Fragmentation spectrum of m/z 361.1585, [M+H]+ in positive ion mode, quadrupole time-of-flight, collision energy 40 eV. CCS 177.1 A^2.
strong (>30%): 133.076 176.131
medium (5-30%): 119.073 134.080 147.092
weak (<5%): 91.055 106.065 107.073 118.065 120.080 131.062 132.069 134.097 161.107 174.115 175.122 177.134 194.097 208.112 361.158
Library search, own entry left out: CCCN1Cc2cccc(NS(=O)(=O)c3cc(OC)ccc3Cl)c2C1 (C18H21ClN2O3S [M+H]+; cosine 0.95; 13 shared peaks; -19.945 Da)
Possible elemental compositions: C19H24N2O3S (+1.3 ppm), C22H20F4 (+3.1 ppm), C10H24N4O10 (+5.5 ppm), C18H27Cl2FN2 (-6.4 ppm); 86 CHNOPSFCl formulas within 10 ppm
Formula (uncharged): C19H24N2O3S
What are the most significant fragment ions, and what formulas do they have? 176.131 C11H16N2+; 147.092 C9H11N2+; 134.097 C9H12N+; 133.076 C8H9N2+; 119.073 C8H9N+
How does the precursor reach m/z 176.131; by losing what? C8H9O3S
Which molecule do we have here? 3-(methoxymethyl)-N-(2-propyl-2,3-dihydro-1H-isoindol-4-yl)benzene-1-sulfonamide
Output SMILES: CCCN1Cc2cccc(NS(=O)(=O)c3cccc(COC)c3)c2C1
